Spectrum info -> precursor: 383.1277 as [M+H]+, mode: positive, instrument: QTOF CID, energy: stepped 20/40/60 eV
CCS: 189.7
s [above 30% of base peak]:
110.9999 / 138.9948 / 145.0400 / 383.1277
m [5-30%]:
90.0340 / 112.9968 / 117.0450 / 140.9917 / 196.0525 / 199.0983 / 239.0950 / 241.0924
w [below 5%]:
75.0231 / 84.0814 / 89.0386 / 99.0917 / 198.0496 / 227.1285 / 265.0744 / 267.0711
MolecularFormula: C20H19ClN4O2. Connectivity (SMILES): O=C(c1n[nH]c2ccccc12)N1CCCN(C(=O)c2cccc(Cl)c2)CC1.
